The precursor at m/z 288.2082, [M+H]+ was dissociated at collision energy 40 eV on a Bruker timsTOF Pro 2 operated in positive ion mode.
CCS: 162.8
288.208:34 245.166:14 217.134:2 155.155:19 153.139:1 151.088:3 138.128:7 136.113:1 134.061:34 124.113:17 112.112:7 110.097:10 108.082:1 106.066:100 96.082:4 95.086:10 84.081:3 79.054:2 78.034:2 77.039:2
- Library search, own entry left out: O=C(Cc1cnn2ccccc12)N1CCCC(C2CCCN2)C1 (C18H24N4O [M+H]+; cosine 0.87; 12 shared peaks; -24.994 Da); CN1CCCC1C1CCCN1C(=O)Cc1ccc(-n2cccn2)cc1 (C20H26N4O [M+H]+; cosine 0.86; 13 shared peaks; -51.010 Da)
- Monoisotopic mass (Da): 287.1998
- So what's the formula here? C17H25N3O
- Predicted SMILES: CN1CCC2C(CCCN2C(=O)CCc2ccncc2)C1
- Compound: 1-(6-methyl-decahydro-1,6-naphthyridin-1-yl)-3-(pyridin-4-yl)propan-1-one
